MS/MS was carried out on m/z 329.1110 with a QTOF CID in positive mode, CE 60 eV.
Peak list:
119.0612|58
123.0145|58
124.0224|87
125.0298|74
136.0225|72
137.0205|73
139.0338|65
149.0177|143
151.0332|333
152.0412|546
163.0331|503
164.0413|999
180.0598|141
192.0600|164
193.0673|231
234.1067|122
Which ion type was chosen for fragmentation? [M+H]+
What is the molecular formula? C13H20N4O2S2
Substructures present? aniline nitrogen; sulfonamide; thiophene; pyrimidine
What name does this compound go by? 3-({2,5-dimethylthieno[2,3-d]pyrimidin-4-yl}amino)-2,2-dimethylpropane-1-sulfonamide
Molecular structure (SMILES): Cc1nc(NCC(C)(C)CS(N)(=O)=O)c2c(C)csc2n1
